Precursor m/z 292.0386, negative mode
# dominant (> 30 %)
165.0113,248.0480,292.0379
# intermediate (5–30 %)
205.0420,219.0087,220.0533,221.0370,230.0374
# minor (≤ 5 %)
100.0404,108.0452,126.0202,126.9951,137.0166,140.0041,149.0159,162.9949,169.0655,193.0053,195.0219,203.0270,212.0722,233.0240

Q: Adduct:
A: [M-H]-
Q: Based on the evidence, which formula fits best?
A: C14H12ClNO4
Q: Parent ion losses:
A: CO2 (carbon dioxide) to 248.0480
Q: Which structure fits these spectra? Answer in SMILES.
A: O=C(NC1(C(=O)O)CC1)C1=Cc2cc(Cl)ccc2OC1
Q: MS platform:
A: Bruker timsTOF Pro 2
Q: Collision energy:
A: 20 eV
Q: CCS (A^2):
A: 169.1
